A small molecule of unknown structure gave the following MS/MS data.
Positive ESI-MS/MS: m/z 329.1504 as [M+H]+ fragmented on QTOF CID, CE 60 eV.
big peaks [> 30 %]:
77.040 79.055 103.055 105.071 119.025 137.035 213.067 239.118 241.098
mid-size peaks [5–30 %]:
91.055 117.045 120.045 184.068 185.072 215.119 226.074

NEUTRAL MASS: 328.1423
PRECURSOR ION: C18H21N2O4+
FRAGMENTS: 241.098 C14H13N2O2+; 213.067 C12H9N2O2+; 103.055 C8H7+; 79.055 C6H7+; 77.040 C6H5+
NEUTRAL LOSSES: C4H8O2 (C4H8O2) to 241.098
DIAGNOSTIC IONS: 91.055 = benzyl/tropylium, 77.040 = phenyl
FORMULA: C18H20N2O4
RDBE: 10
GROUPS: amide, benzene ring, pyridine
SMILES: CCc1cccc(Oc2ccc(NC(=O)C3COCCO3)cn2)c1
